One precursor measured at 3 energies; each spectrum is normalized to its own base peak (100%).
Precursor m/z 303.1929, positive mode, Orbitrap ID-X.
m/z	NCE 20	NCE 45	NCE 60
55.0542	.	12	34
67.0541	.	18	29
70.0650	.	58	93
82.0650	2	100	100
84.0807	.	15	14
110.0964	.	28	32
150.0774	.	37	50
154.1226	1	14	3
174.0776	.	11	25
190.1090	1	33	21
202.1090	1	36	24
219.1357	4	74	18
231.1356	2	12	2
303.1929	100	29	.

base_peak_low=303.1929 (C15H23N6O+); base_peak_high=82.0650 (C5H8N+)
Determine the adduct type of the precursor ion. [M+H]+. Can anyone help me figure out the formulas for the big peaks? 231.1356 C11H15N6+, 219.1357 C10H15N6+, 202.1090 C10H12N5+, 190.1090 C9H12N5+, 174.0776 C8H8N5+, 154.1226 C9H16NO+, 150.0774 C6H8N5+, 110.0964 C7H12N+. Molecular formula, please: C15H22N6O. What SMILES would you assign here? Cc1nnc2c(NC3CCN(C4CCOCC4)C3)nccn12. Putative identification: N-{3-methyl-[1,2,4]triazolo[4,3-a]pyrazin-8-yl}-1-(oxan-4-yl)pyrrolidin-3-amine.
